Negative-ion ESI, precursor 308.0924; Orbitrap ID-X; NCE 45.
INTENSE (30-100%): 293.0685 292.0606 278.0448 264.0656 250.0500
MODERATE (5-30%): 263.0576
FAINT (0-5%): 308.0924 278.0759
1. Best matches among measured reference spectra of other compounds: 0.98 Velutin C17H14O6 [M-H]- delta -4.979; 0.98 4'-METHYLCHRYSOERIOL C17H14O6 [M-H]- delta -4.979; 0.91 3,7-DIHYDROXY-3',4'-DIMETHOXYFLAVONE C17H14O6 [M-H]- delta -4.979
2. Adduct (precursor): [M-H]-
3. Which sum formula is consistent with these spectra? C18H15NO4
4. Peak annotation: 293.0685 C17H11NO4-; 292.0606 C17H10NO4-; 278.0448 C16H8NO4-; 264.0656 C16H10NO3-; 263.0576 C16H9NO3-; 250.0500 C15H8NO3-
5. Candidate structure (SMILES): COc1cc2[nH]cc(C(=O)c3ccccc3)c(=O)c2cc1OC
